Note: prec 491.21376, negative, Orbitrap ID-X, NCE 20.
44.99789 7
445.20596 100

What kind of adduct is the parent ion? [M+HCOO]-. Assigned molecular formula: C21H34O10. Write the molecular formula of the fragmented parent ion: C22H35O12-. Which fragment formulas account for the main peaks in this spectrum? 445.20596 C21H33O10-, 44.99789 CHO2-. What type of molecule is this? Lipids and lipid-like molecules > Prenol lipids > Terpene glycosides. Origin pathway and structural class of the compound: Terpenoids > Monoterpenoids. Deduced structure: CC1(C)C2CC=C(COC3OC(COC4OCC(O)C(O)C4O)C(O)C(O)C3O)C1C2. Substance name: [(1S,5R)-6,6-Dimethylbicyclo[3.1.1]hept-2-en-2-yl]methyl 6-O-alpha-L-arabinopyranosyl-beta-D-glucopyranoside. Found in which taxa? Rhodiola sacra, Rhodiola chrysanthemifolia, Rhodiola sachalinensis, Rhodiola rosea.
